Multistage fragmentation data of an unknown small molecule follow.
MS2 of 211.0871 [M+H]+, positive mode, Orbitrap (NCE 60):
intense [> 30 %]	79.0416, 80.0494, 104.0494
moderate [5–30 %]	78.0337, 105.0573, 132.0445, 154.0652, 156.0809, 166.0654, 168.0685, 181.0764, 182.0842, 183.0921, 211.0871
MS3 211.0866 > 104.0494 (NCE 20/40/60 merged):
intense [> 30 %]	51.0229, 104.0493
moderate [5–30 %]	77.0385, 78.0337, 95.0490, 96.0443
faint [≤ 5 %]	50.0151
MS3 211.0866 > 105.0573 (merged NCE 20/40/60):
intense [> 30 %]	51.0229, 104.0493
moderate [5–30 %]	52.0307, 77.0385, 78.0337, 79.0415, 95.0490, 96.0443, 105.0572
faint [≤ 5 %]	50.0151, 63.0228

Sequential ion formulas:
C13H11N2O+ -(C6H5NO)-> C7H6N+
C13H11N2O+ -(C6H4NO)-> C7H7N+
FORMULA	C13H10N2O
SMILES	O=C(C=Cc1cccnc1)c1ccncc1
